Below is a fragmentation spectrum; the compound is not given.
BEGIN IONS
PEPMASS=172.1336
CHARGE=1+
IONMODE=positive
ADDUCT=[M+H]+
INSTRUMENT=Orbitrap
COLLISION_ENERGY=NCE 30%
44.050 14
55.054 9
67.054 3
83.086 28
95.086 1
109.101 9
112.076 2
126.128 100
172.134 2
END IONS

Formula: C9H17NO2
Smiles: NC(CC1CCCCC1)C(=O)O
